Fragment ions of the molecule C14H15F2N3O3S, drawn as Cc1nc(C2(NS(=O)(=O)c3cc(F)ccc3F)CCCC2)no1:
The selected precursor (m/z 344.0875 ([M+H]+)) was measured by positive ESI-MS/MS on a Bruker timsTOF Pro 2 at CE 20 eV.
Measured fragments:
>30%: [151.0873 109.0766]
5-30%: [67.0548 260.0531 260.0601]
